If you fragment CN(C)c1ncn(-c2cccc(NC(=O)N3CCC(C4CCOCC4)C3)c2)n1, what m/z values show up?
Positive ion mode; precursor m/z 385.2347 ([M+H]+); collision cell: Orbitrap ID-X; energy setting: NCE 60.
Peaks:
m/z  intensité
71.0603  57
159.0552  45
175.0867  181
187.0614  84
214.0725  91
215.0803  282
228.0881  53
230.1039  999
